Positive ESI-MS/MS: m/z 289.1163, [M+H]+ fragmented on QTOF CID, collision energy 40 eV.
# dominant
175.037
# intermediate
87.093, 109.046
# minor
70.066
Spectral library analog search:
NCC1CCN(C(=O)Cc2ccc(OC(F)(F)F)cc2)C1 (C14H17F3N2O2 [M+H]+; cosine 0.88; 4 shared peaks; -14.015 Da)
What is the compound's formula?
C13H15F3N2O2
Q: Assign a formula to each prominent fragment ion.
175.037 C8H6F3O+, 87.093 C4H11N2+, 70.066 C4H8N+
Substructure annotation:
amide; primary amine; benzene ring; pyrrolidine; trifluoromethyl
SMILES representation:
C(=O)(Cc1ccc(OC(F)(F)F)cc1)N1CCC(N)C1
